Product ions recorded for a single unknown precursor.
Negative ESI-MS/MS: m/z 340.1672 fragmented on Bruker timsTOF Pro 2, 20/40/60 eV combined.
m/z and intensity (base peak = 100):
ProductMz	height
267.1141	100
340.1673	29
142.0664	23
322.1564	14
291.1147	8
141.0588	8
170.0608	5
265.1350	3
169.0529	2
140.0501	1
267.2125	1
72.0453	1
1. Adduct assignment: [M-H]-
2. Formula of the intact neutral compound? C19H23N3O3
3. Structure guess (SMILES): CNC(=O)CC1(O)CCCN(C(=O)c2ccc(-c3ccccc3)[nH]2)C1
